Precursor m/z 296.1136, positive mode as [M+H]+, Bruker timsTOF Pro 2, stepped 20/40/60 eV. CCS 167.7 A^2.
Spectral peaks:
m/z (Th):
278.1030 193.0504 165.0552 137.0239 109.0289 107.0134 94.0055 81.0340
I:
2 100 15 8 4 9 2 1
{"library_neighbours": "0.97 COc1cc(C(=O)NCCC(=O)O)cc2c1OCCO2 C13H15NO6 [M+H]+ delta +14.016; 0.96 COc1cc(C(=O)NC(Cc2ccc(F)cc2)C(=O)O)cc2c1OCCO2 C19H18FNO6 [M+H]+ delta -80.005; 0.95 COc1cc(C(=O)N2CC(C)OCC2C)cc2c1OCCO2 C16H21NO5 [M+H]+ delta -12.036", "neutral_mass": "295.1056", "candidate_formulas": "C14H17NO6 (+2.5 ppm), C12H19F2NO3S (+3.2 ppm), C9H18ClF4N3O (-3.8 ppm); 28 CHNOPSFCl formulas within 10 ppm", "formula": "C14H17NO6", "fragments": "193.0504 C10H9O4+, 165.0552 C9H9O3+, 107.0134 C6H3O2+", "rdbe": "7", "groups": "carboxylic acid, amide, methoxy, benzene ring", "smiles": "COc1cc(C(=O)NCC(C)C(=O)O)cc2c1OCCO2"}
